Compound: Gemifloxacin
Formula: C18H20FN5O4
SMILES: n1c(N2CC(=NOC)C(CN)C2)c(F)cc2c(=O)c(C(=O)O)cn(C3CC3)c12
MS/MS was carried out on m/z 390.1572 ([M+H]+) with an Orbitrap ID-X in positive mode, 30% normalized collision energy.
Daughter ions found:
strong (>30%): 285.1146 83.0600 276.0776 330.1118 329.1043 286.1225 390.1570 313.1331 95.0600
medium (5-30%): 258.0663 232.0876 372.1466 244.0752 264.0771 56.0493
